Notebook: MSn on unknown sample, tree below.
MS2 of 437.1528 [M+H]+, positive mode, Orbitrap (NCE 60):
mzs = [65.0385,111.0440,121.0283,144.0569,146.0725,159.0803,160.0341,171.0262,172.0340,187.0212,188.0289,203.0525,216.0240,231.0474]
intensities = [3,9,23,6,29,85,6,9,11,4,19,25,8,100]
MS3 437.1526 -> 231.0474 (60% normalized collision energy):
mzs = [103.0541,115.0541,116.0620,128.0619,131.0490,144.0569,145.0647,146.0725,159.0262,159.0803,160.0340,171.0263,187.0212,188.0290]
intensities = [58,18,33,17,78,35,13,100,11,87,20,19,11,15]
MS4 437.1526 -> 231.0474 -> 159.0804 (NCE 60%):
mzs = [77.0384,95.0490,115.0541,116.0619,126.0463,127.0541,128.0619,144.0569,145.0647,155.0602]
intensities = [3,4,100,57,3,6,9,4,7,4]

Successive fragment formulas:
C24H25N2O4S+ -(C11H14N2O2)-> C13H11O2S+ -(C2OS)-> C11H11O+
Formula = C24H24N2O4S
Smiles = COc1ccc(-c2cc(C(=O)N3CCN(C(=O)c4cccc(O)c4)CC3)sc2C)cc1
